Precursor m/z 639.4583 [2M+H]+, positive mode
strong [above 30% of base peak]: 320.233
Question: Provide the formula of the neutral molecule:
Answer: C18H29N3O2
Question: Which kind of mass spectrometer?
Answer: Bruker timsTOF Pro 2
Question: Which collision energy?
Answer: 40 eV
Question: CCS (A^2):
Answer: 275.1
